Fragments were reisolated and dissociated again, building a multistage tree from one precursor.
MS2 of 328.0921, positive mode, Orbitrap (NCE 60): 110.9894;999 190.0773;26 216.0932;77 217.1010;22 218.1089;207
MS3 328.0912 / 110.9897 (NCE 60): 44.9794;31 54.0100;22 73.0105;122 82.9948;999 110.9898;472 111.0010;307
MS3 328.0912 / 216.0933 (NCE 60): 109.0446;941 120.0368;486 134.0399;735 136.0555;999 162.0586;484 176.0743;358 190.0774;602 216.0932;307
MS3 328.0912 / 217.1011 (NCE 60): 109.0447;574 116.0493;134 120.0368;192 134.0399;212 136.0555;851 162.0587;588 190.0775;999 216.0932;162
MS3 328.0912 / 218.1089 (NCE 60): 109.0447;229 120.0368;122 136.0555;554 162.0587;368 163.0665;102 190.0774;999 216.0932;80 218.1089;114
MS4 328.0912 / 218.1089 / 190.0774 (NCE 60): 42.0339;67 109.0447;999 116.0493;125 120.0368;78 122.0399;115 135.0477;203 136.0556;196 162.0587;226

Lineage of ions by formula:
C17H15FN3OS+, minus C12H12FN3 gives C5H3OS+
C17H15FN3OS+, minus C5H4OS gives C12H11FN3+
C17H15FN3OS+, minus C5H2OS gives C12H13FN3+, minus C2H4 gives C10H9FN3+
{"adduct": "[M+H]+", "formula": "C17H14FN3OS", "smiles": "c1cc(C(=O)N2CCCn3cc(-c4ccccc4F)nc32)cs1", "name": "2-(2-FLUOROPHENYL)-8-(THIOPHENE-3-CARBONYL)-5H,6H,7H,8H-IMIDAZO[1,2-A]PYRIMIDINE"}
